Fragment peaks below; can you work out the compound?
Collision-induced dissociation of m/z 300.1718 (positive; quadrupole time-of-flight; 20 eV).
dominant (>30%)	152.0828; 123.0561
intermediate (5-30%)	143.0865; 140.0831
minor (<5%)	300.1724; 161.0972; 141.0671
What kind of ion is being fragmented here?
[M+H]+
Which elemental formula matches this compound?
C17H21N3O2
What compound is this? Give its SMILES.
CCc1cc(C(=O)NCC2CCOC2c2ccccc2)[nH]n1
